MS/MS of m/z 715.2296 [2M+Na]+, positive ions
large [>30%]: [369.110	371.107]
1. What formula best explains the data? C17H19ClN4O2
2. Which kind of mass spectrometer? Bruker timsTOF Pro 2
3. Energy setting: stepped 20/40/60 eV
4. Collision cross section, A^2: 270.4
